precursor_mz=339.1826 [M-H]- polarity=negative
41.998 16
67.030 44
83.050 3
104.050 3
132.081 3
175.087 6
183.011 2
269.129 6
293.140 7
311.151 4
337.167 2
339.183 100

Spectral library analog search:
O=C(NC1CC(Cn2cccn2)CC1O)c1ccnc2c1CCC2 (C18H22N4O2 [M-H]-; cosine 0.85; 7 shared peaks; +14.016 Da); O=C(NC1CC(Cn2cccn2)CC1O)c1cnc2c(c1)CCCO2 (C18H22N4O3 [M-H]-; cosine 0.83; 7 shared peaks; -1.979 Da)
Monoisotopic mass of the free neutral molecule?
340.1899
Which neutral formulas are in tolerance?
C19H24N4O2 (-0.1 ppm), C11H26ClFN8O (-1.0 ppm), C16H30F2O3S (+4.4 ppm); 18 CHNOPSFCl formulas within 5 ppm
Provide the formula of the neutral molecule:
C19H24N4O2
Precursor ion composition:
C19H23N4O2-
double_bond_equivalents:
10
Proposed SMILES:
O=C(NC1CC(Cn2cccn2)CC1O)c1ccc(C2CCC2)nc1
Instrument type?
Orbitrap ID-X, MSn scans merged into one pseudo-MS2
Collision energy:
NCE 20/40/45/60 merged
